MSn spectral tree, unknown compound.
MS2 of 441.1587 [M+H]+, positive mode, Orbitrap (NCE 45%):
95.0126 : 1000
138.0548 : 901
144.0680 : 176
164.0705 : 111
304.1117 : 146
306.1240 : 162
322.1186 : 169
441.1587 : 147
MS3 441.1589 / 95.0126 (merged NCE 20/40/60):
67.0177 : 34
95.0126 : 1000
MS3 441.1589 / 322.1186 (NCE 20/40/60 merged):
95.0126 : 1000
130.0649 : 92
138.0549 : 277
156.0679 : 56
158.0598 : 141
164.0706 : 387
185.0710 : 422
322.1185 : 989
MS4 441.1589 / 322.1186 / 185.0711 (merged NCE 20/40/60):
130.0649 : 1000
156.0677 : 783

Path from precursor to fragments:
C22H25N4O4S+, minus C17H22N4O2S gives C5H3O2+
{"formula": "C22H24N4O4S", "smiles": "O=C(c1ccco1)N1CCN(c2ccc3cc(S(=O)(=O)N4CCCC4)ccc3n2)CC1", "name": "2-[4-(FURAN-2-CARBONYL)PIPERAZIN-1-YL]-6-(PYRROLIDINE-1-SULFONYL)QUINOLINE"}
